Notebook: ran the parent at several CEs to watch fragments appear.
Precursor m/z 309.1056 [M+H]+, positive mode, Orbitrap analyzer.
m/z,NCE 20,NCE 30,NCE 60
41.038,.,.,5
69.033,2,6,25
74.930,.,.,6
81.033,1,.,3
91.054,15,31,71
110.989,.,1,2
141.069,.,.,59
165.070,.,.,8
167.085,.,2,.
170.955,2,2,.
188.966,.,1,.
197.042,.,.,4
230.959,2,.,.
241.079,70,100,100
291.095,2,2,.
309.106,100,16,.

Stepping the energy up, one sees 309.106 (C18H17N2OS+) lose its lead to 241.079 (C14H13N2S+).
1. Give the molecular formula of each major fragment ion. 241.079 C14H13N2S+; 141.069 C11H9+; 91.054 C7H7+; 69.033 C4H5O+
2. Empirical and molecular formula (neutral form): C18H16N2OS
3. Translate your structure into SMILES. O=C(Nc1ncc(Cc2cccc3ccccc23)s1)C1CC1
